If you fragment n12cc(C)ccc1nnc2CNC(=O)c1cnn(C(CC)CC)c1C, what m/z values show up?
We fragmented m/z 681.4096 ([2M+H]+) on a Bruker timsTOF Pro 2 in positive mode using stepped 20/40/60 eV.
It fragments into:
above 30% of base peak: [341.2089 [C18H25N6O+]]
5-30%: [109.0406 [C5H5N2O+]	179.1178 [C10H15N2O+]]
below 5%: [146.0730 [C8H8N3+]]
